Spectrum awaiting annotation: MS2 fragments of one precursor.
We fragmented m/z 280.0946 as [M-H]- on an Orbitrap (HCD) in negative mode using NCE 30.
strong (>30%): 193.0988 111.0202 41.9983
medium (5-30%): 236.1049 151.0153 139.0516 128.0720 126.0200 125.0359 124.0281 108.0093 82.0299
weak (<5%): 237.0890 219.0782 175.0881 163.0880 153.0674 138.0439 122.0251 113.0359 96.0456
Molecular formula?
C12H15N3O5
Deduced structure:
O=C(O)CN(CC1CC1)C(=O)Cn1ccc(=O)[nH]c1=O
